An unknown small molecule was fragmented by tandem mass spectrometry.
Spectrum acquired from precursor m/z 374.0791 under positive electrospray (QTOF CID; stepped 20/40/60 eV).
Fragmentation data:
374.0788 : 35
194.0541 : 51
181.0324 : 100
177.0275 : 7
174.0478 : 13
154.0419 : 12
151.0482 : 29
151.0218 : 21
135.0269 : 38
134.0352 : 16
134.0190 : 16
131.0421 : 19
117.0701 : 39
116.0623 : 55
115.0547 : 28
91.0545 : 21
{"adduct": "[M+H]+", "formula": "C15H14F3N3O3S", "smiles": "Cn1ncc(C(F)(F)F)c1C(=O)NC1CCS(=O)(=O)c2ccccc21"}
